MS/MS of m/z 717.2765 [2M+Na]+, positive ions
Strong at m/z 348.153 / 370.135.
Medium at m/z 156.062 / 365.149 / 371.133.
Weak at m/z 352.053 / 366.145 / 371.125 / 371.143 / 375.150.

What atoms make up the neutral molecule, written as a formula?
C18H19F2N3O2
Precursor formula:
C36H38F4N6NaO4+
Unsaturation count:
10
Suggested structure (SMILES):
CN(C)C(=O)c1ccc(NC(=O)CN(C)c2ccc(F)c(F)c2)cc1
Instrument:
Bruker timsTOF Pro 2
CE:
40 eV
Collision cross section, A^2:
255.8
